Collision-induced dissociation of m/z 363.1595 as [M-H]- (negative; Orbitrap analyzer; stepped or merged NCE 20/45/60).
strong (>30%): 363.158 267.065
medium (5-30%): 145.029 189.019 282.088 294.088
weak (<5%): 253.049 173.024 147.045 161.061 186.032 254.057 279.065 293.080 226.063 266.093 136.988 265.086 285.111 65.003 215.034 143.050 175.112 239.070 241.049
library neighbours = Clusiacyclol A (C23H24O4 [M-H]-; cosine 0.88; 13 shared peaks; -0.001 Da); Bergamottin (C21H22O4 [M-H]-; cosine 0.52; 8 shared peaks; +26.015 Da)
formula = C23H24O4
fragments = 294.088 C18H14O4-, 293.080 C18H13O4-, 282.088 C17H14O4-, 279.065 C17H11O4-, 226.063 C14H10O3-
rdbe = 12
class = Benzophenones
np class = Polyketides > Phloroglucinols > Acyl phloroglucinols
smiles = CC12CCC3C(C1)c1c(cc(O)c(C(=O)c4ccccc4)c1OC3(C)C)O2
name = Clusiacitran A
reported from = Clusia multiflora
